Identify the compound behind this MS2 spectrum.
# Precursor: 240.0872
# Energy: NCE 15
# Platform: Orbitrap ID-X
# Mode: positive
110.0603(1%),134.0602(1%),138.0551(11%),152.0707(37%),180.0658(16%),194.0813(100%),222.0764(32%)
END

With [M+H]+ as the ion type, we get M = 240.0872 - 1.0073 = 239.0799.
6 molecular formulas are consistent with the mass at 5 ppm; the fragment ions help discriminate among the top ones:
C11H13NO5 +2.3 ppm, 100%
C9H15F2NO2S +3.2 ppm, 75%
C12H9N5O -3.3 ppm, 1%
C11H13NO5 (+2.3 ppm, RDBE 6) gives the best fit to the product ions.
Observed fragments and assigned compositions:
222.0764 C11H12NO4+, loss of water (H2O)
194.0813 C10H12NO3+, loss of formic acid (or H2O + CO) (CH2O2)
180.0658 C9H10NO3+, loss of acetic acid (C2H4O2)
152.0707 C8H10NO2+, loss of C3H4O3
138.0551 C7H8NO2+, loss of C4H6O3
Which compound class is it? Organooxygen compounds / Carbonyl compounds
The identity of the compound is C(CC(=O)O)c1c[nH]c(C(C)=O)c1CC(=O)O, formula C11H13NO5.
